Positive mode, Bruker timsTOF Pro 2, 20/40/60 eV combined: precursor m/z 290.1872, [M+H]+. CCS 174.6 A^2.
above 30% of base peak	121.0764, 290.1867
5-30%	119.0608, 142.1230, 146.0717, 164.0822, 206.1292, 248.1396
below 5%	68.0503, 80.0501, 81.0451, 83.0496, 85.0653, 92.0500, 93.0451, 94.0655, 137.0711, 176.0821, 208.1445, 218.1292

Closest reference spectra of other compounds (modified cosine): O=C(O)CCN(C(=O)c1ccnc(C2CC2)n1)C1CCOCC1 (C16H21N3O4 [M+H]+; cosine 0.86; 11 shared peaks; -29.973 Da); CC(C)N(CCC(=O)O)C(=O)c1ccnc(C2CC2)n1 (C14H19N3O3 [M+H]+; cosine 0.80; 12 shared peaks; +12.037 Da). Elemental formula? C16H23N3O2. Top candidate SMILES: CC(C)N(C(=O)c1ccnc(C2CC2)n1)C1CCOCC1.
